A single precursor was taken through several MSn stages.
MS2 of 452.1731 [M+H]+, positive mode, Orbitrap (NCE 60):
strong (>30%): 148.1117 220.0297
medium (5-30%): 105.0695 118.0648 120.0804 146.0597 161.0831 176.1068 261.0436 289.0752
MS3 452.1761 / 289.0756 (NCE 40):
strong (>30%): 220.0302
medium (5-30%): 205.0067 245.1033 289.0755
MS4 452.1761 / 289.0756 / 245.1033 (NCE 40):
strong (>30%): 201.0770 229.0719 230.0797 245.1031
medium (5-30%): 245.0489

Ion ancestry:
C23H26N5O3S+, minus C10H13NO gives C13H13N4O2S+, minus CS gives C12H13N4O2+
formula	C23H25N5O3S
smiles	c1(OC)cc2c(cc1OC)nc(SCC(=O)N(CC)c1cccc(C)c1)n1nc(C)nc21
